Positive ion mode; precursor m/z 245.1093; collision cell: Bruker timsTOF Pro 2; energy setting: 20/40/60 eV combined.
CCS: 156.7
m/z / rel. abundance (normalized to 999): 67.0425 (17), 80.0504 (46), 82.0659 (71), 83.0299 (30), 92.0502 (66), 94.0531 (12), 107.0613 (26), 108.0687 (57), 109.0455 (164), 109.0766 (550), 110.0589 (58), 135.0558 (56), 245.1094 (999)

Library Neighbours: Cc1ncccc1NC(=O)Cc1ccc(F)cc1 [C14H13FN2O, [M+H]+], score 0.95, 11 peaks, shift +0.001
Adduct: [M+H]+
Formula: C14H13FN2O
Fragments: 135.0558 C7H7N2O+, 109.0455 C7H6F+, 108.0687 C6H8N2+
Groups: amide; benzene ring; pyridine; aryl fluoride
Smiles: Cc1ccncc1NC(=O)Cc1ccc(F)cc1
